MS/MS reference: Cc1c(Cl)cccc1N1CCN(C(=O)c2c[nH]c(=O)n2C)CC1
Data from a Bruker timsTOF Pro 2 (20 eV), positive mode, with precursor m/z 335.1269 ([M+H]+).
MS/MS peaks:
high at m/z 125.035 [C5H5N2O2+]	211.100 [C11H16ClN2+]	335.127 [C16H20ClN4O2+].
mid at m/z 237.079 [C12H14ClN2O+].
low at m/z 168.077 [C7H10N3O2+]	194.093.
Collision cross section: 181.4
